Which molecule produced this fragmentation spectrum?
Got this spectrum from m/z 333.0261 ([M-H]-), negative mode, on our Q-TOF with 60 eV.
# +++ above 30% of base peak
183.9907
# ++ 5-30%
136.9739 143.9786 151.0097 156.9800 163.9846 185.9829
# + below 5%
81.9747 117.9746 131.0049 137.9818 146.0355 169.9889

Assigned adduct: [M-H]-. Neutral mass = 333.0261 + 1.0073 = 334.0334 Da.
Candidates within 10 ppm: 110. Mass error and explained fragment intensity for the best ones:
C13H10ClF3N2O3 +0.5 ppm, 100%
C14H8F2N4O2S -0.7 ppm, 99%
C14H14ClF2O3P -1.0 ppm, 100%
The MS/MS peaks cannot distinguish C14H8F2N4O2S from C13H10ClF3N2O3. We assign C14H8F2N4O2S (-0.7 ppm error, RDBE 12).
Assigned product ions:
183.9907 C7H2F2N2S-, loss of C7H5N2O2
163.9846 C7HFN2S-, loss of C7H6FN2O2
Compound: NC(=O)c1ccc(C(=O)Nc2nc3cc(F)c(F)cc3s2)nc1; Formula: C14H8F2N4O2S
